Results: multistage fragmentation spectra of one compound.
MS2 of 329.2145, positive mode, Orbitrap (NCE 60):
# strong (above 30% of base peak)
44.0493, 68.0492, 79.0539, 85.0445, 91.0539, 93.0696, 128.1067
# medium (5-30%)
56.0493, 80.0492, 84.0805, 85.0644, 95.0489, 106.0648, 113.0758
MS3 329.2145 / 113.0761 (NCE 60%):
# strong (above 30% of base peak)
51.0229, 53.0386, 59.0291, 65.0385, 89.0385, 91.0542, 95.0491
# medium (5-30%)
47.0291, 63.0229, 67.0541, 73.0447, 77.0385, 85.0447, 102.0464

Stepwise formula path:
C16H27F2N4O+, minus C9H17FN4O gives C7H10F+
How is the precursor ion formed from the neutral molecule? [M+H]+. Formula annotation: C16H26F2N4O. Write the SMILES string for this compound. COC1CCN(Cc2cn(CCC3CCCC3(F)F)nn2)CC1.
